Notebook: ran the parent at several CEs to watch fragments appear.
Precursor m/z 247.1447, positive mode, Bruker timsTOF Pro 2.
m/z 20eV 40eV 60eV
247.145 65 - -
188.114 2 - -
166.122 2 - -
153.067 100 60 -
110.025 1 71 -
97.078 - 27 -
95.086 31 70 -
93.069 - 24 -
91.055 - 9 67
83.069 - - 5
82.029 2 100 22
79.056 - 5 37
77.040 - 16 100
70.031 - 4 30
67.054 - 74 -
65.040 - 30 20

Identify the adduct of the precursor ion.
[M+H-CH3OH]+
Formula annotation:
C15H22N2O3
Candidate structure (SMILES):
COCCN(CC1CC=CCC1)C(=O)c1cc(C)no1
